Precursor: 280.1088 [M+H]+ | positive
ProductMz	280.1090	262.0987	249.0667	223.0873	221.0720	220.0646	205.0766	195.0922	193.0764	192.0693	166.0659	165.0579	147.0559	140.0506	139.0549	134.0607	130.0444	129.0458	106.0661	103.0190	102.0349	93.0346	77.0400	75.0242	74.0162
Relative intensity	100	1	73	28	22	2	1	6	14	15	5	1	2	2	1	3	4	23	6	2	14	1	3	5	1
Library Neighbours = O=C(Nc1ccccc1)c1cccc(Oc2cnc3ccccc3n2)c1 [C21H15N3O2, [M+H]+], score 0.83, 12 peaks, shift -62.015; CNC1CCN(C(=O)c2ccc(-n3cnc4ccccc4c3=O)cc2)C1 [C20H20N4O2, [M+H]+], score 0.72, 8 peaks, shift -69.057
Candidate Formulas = C10H19Cl2N5 (-0.8 ppm), C16H13N3O2 (+2.7 ppm), C9H10FN9O (+8.2 ppm), C9H18FN5S2 (+9.9 ppm); 25 CHNOPSFCl formulas within 10 ppm
Formula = C16H13N3O2
Neutral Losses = CH5N (methylamine) to 249.0667
Diagnostic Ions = 77.0400 = phenyl
Groups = amide, benzene ring
Smiles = CNC(=O)c1cccc(Oc2cnc3ccccc3n2)c1
Instrument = Bruker timsTOF Pro 2
Collision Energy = 20/40/60 eV combined
Ccs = 166.0
